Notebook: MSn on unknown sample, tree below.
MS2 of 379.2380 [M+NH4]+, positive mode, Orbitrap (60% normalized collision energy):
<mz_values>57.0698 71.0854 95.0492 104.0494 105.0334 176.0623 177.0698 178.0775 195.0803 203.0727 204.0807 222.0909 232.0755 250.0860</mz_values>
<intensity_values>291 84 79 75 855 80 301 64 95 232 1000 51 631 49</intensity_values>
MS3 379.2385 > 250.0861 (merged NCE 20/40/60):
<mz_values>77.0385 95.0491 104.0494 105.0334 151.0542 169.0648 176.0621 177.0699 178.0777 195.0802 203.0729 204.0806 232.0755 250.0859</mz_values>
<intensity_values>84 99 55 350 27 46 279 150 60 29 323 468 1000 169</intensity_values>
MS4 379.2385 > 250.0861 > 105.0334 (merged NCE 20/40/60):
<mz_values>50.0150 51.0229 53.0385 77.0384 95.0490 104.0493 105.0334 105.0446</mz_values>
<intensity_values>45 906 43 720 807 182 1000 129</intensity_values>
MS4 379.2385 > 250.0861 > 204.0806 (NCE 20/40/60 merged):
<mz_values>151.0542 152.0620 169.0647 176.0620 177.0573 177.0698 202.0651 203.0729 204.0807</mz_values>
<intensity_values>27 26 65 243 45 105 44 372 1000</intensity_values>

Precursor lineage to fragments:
C24H31N2O2+ -(C8H19N)-> C16H12NO2+ -(CH2O2)-> C15H10N+
formula: C24H27NO2
name: Octocrylene
smiles: c1ccccc1C(=C(C#N)C(=O)OCC(CC)CCCC)c1ccccc1
